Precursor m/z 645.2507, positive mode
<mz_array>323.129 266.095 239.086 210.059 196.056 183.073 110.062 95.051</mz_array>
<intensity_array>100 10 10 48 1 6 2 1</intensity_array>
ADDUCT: [2M+H]+
FORMULA: C13H18N6O2S
SMILES: Cc1nc(C2CCCOC2)sc1C(=O)NCc1nnnn1C
INSTRUMENT: Bruker timsTOF Pro 2
COLLISION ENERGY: stepped 20/40/60 eV
CCS: 230.3
